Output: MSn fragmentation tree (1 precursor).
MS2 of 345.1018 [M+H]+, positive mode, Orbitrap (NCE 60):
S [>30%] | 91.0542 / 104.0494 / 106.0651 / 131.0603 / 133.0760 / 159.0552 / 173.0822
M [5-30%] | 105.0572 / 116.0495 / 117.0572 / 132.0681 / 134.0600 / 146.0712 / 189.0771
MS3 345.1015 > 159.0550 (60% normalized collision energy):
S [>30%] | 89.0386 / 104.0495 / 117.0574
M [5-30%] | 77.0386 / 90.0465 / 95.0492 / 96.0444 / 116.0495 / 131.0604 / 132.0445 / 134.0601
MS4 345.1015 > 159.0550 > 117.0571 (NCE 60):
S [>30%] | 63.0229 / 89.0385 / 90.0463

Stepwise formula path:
C16H17N4O3S+ -(C7H10N2O2S)-> C9H7N2O+ -(CNO)-> C8H7N+
{"formula": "C16H16N4O3S", "smiles": "Cc1ccc(S(=O)(=O)Nc2cccc(-n3cn[nH]c3=O)c2C)cc1"}
